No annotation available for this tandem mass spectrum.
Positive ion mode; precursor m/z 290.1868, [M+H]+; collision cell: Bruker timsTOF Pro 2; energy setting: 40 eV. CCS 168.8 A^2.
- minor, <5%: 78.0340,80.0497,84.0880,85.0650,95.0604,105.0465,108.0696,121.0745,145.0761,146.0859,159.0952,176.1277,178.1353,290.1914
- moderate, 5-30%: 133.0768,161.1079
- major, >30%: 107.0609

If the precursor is [M+H]+, then M = 290.1868 - 1.0073 = 289.1795 Da.
9 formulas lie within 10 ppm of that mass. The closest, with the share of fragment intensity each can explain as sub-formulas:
C9H23N9S -0.7 ppm, 67%
C16H23N3O2 +1.7 ppm, 96%
C13H24FN3O3 -2.2 ppm, 12%
C9H20FN9O +7.1 ppm, 88%
Looks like C16H23N3O2 is the answer: fragments fit, +1.7 ppm, RDBE 7.
Fragment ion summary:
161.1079 C10H13N2+, loss of C6H11NO2
133.0768 C8H9N2+, loss of C8H15NO2
107.0609 C6H7N2+, loss of C10H17NO2
105.0465 C6H5N2+, loss of C10H19NO2
85.0650 C5H9O+, loss of C11H15N3O
Output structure O=C(NC1CCN(c2ccccn2)CC1)C1CCCOC1, formula C16H23N3O2.
